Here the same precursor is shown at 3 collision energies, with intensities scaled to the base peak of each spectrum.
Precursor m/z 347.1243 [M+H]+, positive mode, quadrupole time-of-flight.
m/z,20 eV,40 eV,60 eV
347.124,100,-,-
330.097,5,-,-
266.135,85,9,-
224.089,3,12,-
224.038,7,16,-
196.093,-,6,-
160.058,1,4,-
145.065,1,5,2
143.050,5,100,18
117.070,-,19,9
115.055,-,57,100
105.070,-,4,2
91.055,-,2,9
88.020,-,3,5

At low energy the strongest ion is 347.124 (C15H21F2N2O3S+), but at high energy 115.055 (C9H7+) outgrows it.
- Interpreted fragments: 266.135 C15H18F2NO+, 224.089 C12H12F2NO+, 224.038 C10H10NO3S+, 143.050 C10H7O+, 117.070 C9H9+, 115.055 C9H7+
- Which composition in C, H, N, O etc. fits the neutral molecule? C15H20F2N2O3S
- Assigned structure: CCCN(CC(F)F)C(=O)c1cc2c(c(S(N)(=O)=O)c1)CCC2
